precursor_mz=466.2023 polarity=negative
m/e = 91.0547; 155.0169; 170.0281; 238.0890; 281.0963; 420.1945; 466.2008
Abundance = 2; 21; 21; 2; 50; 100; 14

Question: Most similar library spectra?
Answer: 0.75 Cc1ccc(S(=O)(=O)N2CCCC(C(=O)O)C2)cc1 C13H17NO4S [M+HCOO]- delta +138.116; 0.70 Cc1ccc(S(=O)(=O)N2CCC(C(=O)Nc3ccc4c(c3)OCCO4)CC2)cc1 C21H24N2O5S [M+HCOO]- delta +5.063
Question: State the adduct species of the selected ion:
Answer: [M+HCOO]-
Question: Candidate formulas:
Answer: C13H33ClFN7O3S (+0.7 ppm), C21H31N3O4S (+1.4 ppm), C14H25F6N7O (+3.8 ppm), C15H34Cl2FN5O3 (+4.3 ppm); 102 CHNOPSFCl formulas within 10 ppm
Question: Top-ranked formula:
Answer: C21H31N3O4S
Question: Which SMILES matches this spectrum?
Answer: Cc1ccc(S(=O)(=O)N2CCC(C(=O)NCCC(=O)N3CCCCC3)CC2)cc1
Question: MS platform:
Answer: Bruker timsTOF Pro 2
Question: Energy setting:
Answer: stepped 20/40/60 eV
Question: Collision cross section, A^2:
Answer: 210.1
